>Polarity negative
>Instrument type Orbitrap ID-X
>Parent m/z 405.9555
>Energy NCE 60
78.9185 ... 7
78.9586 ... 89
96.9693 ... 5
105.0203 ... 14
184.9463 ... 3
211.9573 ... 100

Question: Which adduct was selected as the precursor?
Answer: [M-H]-
Question: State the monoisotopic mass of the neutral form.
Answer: 406.9630
Question: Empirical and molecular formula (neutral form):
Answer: C10H11BrN5O6P
Question: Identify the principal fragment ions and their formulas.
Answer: 211.9573 C5H3BrN5-, 78.9586 O3P-, 78.9185 Br-
Question: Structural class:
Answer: Cyclic purine nucleotides
Question: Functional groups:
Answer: alcohol, phosphate, imidazole, pyrimidine, aryl bromide
Question: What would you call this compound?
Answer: 8-Br-cAMP
Question: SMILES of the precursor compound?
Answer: OP1(=O)OCC2OC(n3c(Br)nc4c(N)ncnc43)C(O)C2O1
